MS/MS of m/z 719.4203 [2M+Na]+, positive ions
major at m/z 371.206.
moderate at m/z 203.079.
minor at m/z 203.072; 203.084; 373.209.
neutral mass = 348.2161
formula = C18H28N4O3
fragments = 371.206 C18H28N4NaO3+; 203.079 C9H12N2NaO2+
name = 4-[(ethylcarbamoyl)amino]cyclohexyl 3-methyl-5H,6H,7H,8H-imidazo[1,5-a]pyridine-1-carboxylate
smiles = c12c(C(=O)OC3CCC(NC(=O)NCC)CC3)nc(C)n1CCCC2
instrument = Bruker timsTOF Pro 2
collision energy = 40 eV
ccs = 279.4
